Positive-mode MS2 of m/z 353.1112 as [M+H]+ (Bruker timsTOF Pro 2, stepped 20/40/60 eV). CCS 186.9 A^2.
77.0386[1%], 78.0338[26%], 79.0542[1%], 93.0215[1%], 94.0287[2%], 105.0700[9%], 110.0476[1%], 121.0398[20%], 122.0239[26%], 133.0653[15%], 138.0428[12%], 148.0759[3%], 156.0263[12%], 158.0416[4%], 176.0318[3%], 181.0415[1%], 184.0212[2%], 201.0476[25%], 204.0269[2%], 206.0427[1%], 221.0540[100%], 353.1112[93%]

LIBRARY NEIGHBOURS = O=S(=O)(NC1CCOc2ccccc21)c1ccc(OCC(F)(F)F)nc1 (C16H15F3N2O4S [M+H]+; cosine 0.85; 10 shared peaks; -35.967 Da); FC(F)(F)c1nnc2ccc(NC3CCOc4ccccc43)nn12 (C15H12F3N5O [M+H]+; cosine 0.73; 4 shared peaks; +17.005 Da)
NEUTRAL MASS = 352.1035
FORMULA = C17H15F3N2O3
GROUPS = amide, benzene ring, pyridine, trifluoromethyl
SMILES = n1cc(C(=O)NC2CCOc3ccccc32)ccc1OCC(F)(F)F
